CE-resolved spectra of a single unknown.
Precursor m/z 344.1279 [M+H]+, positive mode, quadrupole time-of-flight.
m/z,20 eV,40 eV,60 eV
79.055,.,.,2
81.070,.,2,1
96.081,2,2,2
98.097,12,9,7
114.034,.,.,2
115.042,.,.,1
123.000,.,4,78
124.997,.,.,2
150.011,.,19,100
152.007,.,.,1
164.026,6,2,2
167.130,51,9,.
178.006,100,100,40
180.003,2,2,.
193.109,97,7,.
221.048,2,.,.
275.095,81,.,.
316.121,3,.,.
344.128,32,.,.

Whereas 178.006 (C9H5ClNO+) is the most intense fragment under gentle conditions, 150.011 (C8H5ClN+) prevails under harsh ones.
Question: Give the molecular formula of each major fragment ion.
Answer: 275.095 C15H16ClN2O+, 193.109 C9H13N4O+, 178.006 C9H5ClNO+, 167.130 C8H15N4+, 150.011 C8H5ClN+, 98.097 C6H12N+
Question: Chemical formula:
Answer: C17H18ClN5O
Question: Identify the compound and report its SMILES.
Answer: C1CCC(Cn2ccnn2)CN1C(=O)c1[nH]c2ccccc2c1Cl
